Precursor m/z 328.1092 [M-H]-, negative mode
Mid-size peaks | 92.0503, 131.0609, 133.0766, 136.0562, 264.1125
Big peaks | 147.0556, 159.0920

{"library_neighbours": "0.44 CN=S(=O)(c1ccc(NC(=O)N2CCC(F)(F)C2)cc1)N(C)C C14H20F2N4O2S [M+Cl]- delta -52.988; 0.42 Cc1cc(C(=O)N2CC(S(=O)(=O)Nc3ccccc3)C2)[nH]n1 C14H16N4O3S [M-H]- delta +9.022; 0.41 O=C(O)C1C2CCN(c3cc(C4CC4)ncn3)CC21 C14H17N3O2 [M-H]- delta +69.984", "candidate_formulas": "C12H17ClFN7O (-0.7 ppm), C14H20ClF4NO (-1.5 ppm), C17H16FN3O3 (-3.3 ppm); 29 CHNOPSFCl formulas within 5 ppm", "formula": "C17H16FN3O3", "precursor_ion": "C17H15FN3O3-", "smiles": "O=C(O)c1ncccc1C(=O)N1CCN(c2ccccc2F)CC1", "instrument": "Orbitrap ID-X", "collision_energy": "NCE 30%"}
